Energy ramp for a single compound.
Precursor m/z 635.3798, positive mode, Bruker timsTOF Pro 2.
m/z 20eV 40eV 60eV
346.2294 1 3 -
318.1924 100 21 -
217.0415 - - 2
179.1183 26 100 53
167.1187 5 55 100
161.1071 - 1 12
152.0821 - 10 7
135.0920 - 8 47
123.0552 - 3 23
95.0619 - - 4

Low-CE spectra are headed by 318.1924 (C16H24N5O2+); high-CE spectra are headed by 167.1187 (C9H15N2O+).
{"adduct": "[2M+H]+", "fragments": "318.1924 C16H24N5O2+, 179.1183 C10H15N2O+, 167.1187 C9H15N2O+, 161.1071 C10H13N2+, 135.0920 C8H11N2+, 123.0552 C6H7N2O+", "formula": "C16H23N5O2", "smiles": "Cc1[nH]nc(C(=O)NCC2CCCOC2c2cnn(C)c2)c1C"}
